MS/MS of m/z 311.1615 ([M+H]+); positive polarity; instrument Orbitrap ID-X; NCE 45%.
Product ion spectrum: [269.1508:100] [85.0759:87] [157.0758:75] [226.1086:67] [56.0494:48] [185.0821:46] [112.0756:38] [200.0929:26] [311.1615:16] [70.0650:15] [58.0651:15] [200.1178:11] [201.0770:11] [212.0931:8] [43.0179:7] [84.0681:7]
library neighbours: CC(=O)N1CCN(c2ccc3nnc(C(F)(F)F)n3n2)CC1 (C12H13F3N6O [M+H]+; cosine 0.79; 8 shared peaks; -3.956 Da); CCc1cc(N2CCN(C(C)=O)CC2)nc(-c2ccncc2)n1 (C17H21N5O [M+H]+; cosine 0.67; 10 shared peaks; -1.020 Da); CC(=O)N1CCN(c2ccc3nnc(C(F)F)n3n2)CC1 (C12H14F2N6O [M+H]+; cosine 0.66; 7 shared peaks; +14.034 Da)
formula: C16H18N6O
precursor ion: C16H19N6O+
fragments: 269.1508 C14H17N6+; 226.1086 C12H12N5+; 185.0821 C10H9N4+; 85.0759 C4H9N2+; 56.0494 C3H6N+
neutral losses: C2H2O (ketene) to 269.1508
smiles: CC(=O)N1CCN(c2nn3c(C)nnc3c3ccccc23)CC1
